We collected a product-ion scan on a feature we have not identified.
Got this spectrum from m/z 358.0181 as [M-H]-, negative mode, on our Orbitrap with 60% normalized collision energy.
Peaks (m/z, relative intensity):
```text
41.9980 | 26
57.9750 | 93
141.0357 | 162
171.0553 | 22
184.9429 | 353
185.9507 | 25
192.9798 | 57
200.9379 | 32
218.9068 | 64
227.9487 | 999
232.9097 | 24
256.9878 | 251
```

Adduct [M-H]- -> M = 358.0181 + 1.0073 = 359.0254 Da
Got 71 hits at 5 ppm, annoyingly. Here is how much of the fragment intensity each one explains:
C8H16ClF2NO8S +0.2 ppm, 91%
C10H13ClF2N3O5P +1.2 ppm, 88%
C13H15ClN3O3PS -1.8 ppm, 100%
C8H15ClF4N3O2PS +1.8 ppm, 92%
C14H15Cl2N3O2S -2.3 ppm, 100%
Tie-break: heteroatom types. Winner C14H15Cl2N3O2S (-2.3 ppm, RDBE 8); runner-up C13H15ClN3O3PS needs more element kinds.
Reading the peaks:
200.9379 C7HCl2NO2-, loss of C7H13N2S
184.9429 C7HCl2NO-, loss of C7H13N2OS
Fragment-to-structure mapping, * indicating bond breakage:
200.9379 *NC(=O)c1cc(Cl)c(O*)c(Cl)c1
184.9429 *NC(=O)c1cc(Cl)c(*)c(Cl)c1
Candidate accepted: CCOc1c(Cl)cc(C(=O)Nc2nnc(C(C)C)s2)cc1Cl, C14H15Cl2N3O2S.
